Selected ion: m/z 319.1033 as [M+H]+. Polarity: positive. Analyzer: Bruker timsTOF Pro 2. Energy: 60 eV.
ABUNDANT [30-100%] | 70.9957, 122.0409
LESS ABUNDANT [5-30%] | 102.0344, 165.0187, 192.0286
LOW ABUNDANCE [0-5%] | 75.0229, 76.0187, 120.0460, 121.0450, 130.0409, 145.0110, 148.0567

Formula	C15H15FN4OS
Smiles	Cc1nc(CN(C)Cc2csc(-c3ccccc3F)n2)no1
Name	{[2-(2-fluorophenyl)-1,3-thiazol-4-yl]methyl}(methyl)[(5-methyl-1,2,4-oxadiazol-3-yl)methyl]amine
